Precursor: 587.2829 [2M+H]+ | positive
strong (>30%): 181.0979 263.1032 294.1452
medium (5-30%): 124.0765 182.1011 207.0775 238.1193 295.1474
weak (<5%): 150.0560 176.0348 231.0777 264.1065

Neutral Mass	293.1376
Formula	C14H19N3O4
Smiles	CCC(=O)NCC(=O)Nc1cc(C(=O)NC)ccc1OC
Name	4-methoxy-N-methyl-3-(2-propanamidoacetamido)benzamide
Instrument	Bruker timsTOF Pro 2
Collision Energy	20/40/60 eV combined
Ccs	226.3
